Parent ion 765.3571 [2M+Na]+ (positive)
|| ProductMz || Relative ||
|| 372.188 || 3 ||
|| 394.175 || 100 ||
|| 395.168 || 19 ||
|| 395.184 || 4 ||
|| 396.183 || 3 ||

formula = C20H25N3O4
instrument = Bruker timsTOF Pro 2
collision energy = 40 eV
ccs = 261.8
